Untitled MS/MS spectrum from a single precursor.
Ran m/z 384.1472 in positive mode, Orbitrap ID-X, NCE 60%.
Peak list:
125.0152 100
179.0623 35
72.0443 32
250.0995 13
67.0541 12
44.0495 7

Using [M+H]+, the arithmetic 384.1472 - 1.0073 gives 383.1399 Da for M.
49 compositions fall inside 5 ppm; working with C21H22ClN3O2 (-0.3 ppm; RDBE 12).
Peak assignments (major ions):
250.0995 C14H17ClNO+, loss of C7H6N2O
179.0623 C11H12Cl+, loss of C10H11N3O2
125.0152 C7H6Cl+, loss of C14H17N3O2; chlorobenzyl
72.0443 C3H6NO+, loss of C18H17ClN2O
67.0541 C5H7+, loss of C16H16ClN3O2
44.0495 C2H6N+, loss of C19H17ClN2O2
Substructure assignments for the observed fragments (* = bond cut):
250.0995 *CCNC(=O)C1(c2ccc(Cl)cc2)CCCC1
179.0623 *C1(c2ccc(Cl)cc2)CCCC1
72.0443 *CCNC(*)=O
67.0541 *C1(*)CCCC1
Structure: c1cc(Cl)ccc1C1(C(=O)NCCn2cc(-c3ccco3)cn2)CCCC1 (C21H22ClN3O2).
